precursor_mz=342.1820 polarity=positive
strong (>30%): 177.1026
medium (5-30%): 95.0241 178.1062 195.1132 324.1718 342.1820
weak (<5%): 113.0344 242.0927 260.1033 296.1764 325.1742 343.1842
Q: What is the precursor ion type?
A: [M+H]+
Q: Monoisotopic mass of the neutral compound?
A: 341.1739
Q: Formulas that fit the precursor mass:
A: C19H23N3O3 (+2.3 ppm), C17H28NO4P (-2.6 ppm), C17H25F2N3S (+2.9 ppm), C10H28N7O2PS (-4.6 ppm), C13H24N7O2P (+5.3 ppm); 41 CHNOPSFCl formulas within 10 ppm
Q: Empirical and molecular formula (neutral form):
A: C19H23N3O3
Q: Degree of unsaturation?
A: 10
Q: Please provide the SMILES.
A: O=C(NCC(C(=O)O)c1ccccc1)c1cnn(C2CCCCC2)c1
Q: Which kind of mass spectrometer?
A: Bruker timsTOF Pro 2
Q: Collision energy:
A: 20 eV
Q: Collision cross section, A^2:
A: 188.1
